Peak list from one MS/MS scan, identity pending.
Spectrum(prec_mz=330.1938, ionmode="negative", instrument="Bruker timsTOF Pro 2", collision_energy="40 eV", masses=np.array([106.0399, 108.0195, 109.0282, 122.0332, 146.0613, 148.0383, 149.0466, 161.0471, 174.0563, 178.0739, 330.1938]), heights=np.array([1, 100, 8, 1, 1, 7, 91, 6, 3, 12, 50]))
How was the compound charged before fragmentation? [M-H]-
Determine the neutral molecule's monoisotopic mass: 331.2008
Calculated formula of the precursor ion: C17H24N5O2-
Which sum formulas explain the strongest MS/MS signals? 178.0739 C7H8N5O-; 161.0471 C7H5N4O-; 149.0466 C6H5N4O-
State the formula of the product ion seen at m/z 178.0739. C7H8N5O-
Neutral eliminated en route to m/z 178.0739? C10H16O
Formula: C17H25N5O2
Ring/double-bond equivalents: 8
Structural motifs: amide
Deduced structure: O=C(CCCC1CCCCC1)NCCc1nnc2c(=O)[nH]ccn12
